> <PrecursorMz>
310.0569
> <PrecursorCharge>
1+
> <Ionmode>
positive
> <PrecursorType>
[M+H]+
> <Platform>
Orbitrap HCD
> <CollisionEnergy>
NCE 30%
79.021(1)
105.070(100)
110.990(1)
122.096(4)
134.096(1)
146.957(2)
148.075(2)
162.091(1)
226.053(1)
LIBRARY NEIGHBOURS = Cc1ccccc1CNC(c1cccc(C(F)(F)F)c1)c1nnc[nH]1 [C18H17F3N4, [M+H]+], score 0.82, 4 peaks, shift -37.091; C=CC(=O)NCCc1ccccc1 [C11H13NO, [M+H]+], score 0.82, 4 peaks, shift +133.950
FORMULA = C14H15NO3S2
GROUPS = amide, sulfone, benzene ring, thiophene
SMILES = O=C(CS(=O)(=O)c1cccs1)NCCc1ccccc1
